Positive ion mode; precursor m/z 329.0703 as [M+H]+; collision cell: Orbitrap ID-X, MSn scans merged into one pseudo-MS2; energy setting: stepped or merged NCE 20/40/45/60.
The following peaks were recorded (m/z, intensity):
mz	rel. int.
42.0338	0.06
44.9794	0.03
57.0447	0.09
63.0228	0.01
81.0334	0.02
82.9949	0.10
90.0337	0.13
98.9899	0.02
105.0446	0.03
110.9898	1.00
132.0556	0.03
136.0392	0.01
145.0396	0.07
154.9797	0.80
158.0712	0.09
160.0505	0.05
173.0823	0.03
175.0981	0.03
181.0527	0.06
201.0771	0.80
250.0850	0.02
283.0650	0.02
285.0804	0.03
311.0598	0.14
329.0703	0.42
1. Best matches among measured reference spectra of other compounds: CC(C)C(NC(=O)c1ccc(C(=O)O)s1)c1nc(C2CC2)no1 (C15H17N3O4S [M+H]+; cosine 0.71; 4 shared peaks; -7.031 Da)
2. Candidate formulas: C15H12N4O3S (0.0 ppm), C14H20Cl2F2S (-0.2 ppm), C9H17ClF4N2O2S (-1.6 ppm), C8H15F3O10 (+3.9 ppm), C17H13ClN2O3 (+4.7 ppm); 47 CHNOPSFCl formulas within 5 ppm
3. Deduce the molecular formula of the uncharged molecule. C15H12N4O3S
4. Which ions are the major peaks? 201.0771 C10H9N4O+; 154.9797 C6H3O3S+; 110.9898 C5H3OS+
5. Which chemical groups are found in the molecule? carboxylic acid; amide; benzene ring; thiophene
6. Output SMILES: Cc1nc(-c2cccc(NC(=O)c3ccc(C(=O)O)s3)c2)n[nH]1
